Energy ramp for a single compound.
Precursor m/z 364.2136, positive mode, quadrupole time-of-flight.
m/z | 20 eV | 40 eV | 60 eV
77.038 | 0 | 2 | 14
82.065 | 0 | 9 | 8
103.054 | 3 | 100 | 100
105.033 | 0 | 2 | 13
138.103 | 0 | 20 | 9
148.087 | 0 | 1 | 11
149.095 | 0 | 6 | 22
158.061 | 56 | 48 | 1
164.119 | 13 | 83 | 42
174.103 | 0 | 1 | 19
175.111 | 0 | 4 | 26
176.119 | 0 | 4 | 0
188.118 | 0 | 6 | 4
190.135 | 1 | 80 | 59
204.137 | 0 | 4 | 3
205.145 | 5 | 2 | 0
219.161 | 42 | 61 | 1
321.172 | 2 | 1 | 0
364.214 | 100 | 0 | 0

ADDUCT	[M+H]+
FRAGMENTS	219.161 C12H19N4+; 190.135 C11H16N3+; 174.103 C10H12N3+; 164.119 C9H14N3+; 158.061 C10H8NO+; 148.087 C8H10N3+; 138.103 C7H12N3+; 77.038 C6H5+
FORMULA	C21H25N5O
NAME	2-{4-[(5-phenyl-1,3-oxazol-2-yl)methyl]piperazin-1-yl}-4-(propan-2-yl)pyrimidine
SMILES	CC(C)c1ccnc(N2CCN(Cc3ncc(-c4ccccc4)o3)CC2)n1
